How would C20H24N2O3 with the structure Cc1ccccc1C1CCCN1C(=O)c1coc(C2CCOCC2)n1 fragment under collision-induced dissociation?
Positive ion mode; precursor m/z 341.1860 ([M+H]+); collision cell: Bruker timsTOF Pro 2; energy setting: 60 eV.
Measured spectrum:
moderate (5 to 30%): 180.0660, 152.0715, 150.0561, 145.1019, 143.0857, 122.0608, 94.0661, 79.0550, 77.0398
major (over 30%): 130.0782, 129.0705, 128.0631, 117.0703, 115.0548, 105.0706, 91.0552
CCS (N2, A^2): 185.5
